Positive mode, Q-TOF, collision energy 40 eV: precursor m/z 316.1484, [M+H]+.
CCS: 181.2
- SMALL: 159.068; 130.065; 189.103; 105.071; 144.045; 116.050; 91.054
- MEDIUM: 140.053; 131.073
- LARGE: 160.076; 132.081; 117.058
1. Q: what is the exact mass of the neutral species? 315.1405
2. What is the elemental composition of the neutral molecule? C17H21N3OS
3. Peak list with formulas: 160.076 C10H10NO+, 132.081 C9H10N+, 117.058 C8H7N+
4. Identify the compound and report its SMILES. CCc1cnc(CCNC(=O)c2ccc(C)nc2C2CC2)s1
5. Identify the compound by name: 2-cyclopropyl-N-[2-(5-ethyl-1,3-thiazol-2-yl)ethyl]-6-methylpyridine-3-carboxamide
